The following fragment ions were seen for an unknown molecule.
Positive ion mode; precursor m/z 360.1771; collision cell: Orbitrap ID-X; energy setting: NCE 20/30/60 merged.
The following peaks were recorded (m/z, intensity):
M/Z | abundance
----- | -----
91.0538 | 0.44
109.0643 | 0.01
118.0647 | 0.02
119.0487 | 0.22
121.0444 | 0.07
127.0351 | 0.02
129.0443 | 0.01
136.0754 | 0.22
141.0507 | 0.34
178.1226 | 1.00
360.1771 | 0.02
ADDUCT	[M+H-H2O]+
NEUTRAL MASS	377.1803
PRECURSOR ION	C21H24F2NO2+
FRAGMENTS	178.1226 C11H16NO+, 141.0507 C8H7F2+, 136.0754 C8H10NO+, 119.0487 C8H7O+, 91.0538 C7H7+
DIAGNOSTIC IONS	91.0538 = benzyl/tropylium
FORMULA	C21H25F2NO3
RDBE	9
GROUPS	amide; alcohol; benzene ring; aryl fluoride
SMILES	CC(C)Oc1ccc(C(O)CNC(=O)CC(C)c2ccc(F)cc2F)cc1
